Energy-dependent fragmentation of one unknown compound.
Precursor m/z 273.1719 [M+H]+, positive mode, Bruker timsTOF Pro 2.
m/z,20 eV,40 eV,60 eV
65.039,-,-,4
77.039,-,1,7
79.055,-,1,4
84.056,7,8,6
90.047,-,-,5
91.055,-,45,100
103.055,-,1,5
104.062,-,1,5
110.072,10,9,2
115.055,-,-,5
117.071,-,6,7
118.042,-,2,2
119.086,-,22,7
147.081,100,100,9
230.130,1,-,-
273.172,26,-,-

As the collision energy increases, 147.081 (C10H11O+) gives way to 91.055 (C7H7+) as the dominant ion.
{"fragments": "147.081 C10H11O+; 119.086 C9H11+; 110.072 C5H8N3+; 91.055 C7H7+", "formula": "C15H20N4O", "smiles": "CCCc1ccc(C(=O)NC(C)c2nncn2C)cc1"}
